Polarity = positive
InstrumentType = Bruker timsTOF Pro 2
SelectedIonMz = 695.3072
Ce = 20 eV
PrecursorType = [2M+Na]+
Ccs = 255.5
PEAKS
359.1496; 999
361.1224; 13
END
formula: C16H21FN4O3
